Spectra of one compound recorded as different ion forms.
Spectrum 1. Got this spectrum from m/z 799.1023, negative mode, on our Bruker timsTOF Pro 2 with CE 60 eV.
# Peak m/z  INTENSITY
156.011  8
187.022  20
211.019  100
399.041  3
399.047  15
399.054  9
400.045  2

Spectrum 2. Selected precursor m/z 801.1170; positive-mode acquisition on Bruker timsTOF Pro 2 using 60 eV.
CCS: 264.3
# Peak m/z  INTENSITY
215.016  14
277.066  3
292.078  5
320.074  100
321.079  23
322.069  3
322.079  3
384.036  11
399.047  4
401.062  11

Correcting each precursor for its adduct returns 400.0548 from 799.1023 as [2M-H]-, 400.0549 from 801.1170 as [2M+H]+.
1. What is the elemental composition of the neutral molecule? C19H16N2O4S2
2. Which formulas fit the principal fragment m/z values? from the [2M-H]- precursor, 187.022 C11H7OS-; 156.011 C6H6NO2S-
3. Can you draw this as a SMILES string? NS(=O)(=O)c1ccc(CNC(=O)c2cc3c(s2)-c2ccccc2OC3)cc1
